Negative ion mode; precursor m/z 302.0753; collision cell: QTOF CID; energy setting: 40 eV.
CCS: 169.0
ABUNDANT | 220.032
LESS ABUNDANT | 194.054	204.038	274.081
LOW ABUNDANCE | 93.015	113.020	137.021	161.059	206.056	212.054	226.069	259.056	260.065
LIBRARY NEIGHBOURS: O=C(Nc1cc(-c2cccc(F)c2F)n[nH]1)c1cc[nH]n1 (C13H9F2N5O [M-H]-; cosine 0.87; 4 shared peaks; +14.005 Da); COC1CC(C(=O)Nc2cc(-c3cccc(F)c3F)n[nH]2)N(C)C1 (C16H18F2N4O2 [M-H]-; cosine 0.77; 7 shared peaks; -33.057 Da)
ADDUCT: [M-H]-
NEUTRAL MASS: 303.0819
CANDIDATE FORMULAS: C17H15ClFNO (-0.1 ppm), C15H11F2N3O2 (+2.1 ppm), C8H19FN3O4PS (+2.6 ppm), C7H16ClF2N7S (-6.2 ppm), C10H11F6N3O (+6.4 ppm); 50 CHNOPSFCl formulas within 10 ppm
FORMULA: C15H11F2N3O2
FRAGMENTS: 274.081 C14H10F2N3O-; 260.065 C13H8F2N3O-; 220.032 C10H4F2N3O-; 204.038 C10H4F2N3-; 194.054 C9H6F2N3-; 113.020 C6H3F2-
SMILES: O=C(Nc1cc(-c2c(F)cccc2F)[nH]n1)c1ccoc1C
